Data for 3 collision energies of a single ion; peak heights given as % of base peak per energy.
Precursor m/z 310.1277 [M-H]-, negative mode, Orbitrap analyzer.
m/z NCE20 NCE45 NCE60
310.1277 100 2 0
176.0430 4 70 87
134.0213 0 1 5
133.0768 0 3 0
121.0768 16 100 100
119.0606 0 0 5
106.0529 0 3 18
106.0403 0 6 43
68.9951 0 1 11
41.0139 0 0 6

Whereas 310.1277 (C14H15F3N5-) is the most intense fragment under gentle conditions, 121.0768 (C7H9N2-) prevails under harsh ones.
{"formula": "C14H16F3N5", "smiles": "Cc1cc(C(F)(F)F)nc(N2CCC(c3ncc[nH]3)CC2)n1"}
